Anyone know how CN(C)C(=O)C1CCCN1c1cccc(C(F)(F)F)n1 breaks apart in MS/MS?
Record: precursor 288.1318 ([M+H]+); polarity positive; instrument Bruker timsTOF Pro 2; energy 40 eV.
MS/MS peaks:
S (above 30% of base peak): 215.080 [C10H10F3N2+]
M (5-30%): 146.022 [C6H3F3N+] 195.074
W (below 5%): 173.033 [C7H4F3N2+] 175.067 [C10H8FN2+] 213.064 [C10H8F3N2+]
Ion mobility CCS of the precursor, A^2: 154.9
